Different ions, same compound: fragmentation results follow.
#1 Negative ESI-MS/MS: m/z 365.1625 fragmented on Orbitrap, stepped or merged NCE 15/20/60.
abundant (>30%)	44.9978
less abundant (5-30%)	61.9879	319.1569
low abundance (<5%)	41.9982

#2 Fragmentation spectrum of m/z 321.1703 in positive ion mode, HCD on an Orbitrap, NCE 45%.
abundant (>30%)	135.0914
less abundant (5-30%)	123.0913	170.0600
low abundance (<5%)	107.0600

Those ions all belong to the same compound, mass 320.1643 from 365.1625 as [M+HCOO]-, 320.1630 from 321.1703 as [M+H]+.
{"formula": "C19H20N4O", "fragments": "from the [M+H]+ precursor, 170.0600 C11H8NO+; 135.0914 C8H11N2+; 123.0913 C7H11N2+", "smiles": "c1(C(=O)NCc2cnn3c2CCCC3)ccc(-n2cccc2)cc1"}
